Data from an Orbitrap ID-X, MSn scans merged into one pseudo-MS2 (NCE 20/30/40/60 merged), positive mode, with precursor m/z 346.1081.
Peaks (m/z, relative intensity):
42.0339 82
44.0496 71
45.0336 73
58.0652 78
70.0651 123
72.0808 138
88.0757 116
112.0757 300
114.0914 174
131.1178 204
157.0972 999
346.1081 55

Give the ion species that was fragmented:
[M+H]+
Candidate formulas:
C15H21Cl2N3O2 (-0.7 ppm), C11H13F2N7O4 (+3.2 ppm), C16H16ClN5O2 (+4.6 ppm); 37 CHNOPSFCl formulas within 5 ppm
Which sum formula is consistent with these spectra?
C15H21Cl2N3O2
Which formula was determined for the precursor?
C15H22Cl2N3O2+
Assign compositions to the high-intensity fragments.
157.0972 C7H13N2O2+, 131.1178 C6H15N2O+, 112.0757 C6H10NO+
Compound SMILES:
CN1CCOC(CNC(=O)NCCc2cc(Cl)cc(Cl)c2)C1
